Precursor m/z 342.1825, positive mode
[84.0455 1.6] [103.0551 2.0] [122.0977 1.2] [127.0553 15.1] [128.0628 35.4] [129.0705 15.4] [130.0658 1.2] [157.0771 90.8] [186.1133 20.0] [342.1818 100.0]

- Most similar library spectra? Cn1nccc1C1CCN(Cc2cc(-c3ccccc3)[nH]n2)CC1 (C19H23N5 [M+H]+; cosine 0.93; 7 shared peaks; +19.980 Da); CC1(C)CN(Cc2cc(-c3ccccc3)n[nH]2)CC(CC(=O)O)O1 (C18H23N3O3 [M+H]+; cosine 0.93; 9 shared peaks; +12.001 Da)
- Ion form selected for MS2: [M+H]+
- Possible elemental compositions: C13H29Cl2N5O (+0.9 ppm), C9H21F6N7 (-3.0 ppm), C19H23N3O3 (+3.8 ppm), C16H27N3O3S (-6.1 ppm), C12H20FN9O2 (+8.3 ppm); 40 CHNOPSFCl formulas within 10 ppm
- Molecular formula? C19H23N3O3
- Predicted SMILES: O=C(O)CC1CN(Cc2cc(-c3ccccc3)n[nH]2)C2(CCC2)CO1
- Compound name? 2-{5-[(3-phenyl-1H-pyrazol-5-yl)methyl]-8-oxa-5-azaspiro[3.5]nonan-7-yl}acetic acid
- Which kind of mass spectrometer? Bruker timsTOF Pro 2
- Collision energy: stepped 20/40/60 eV
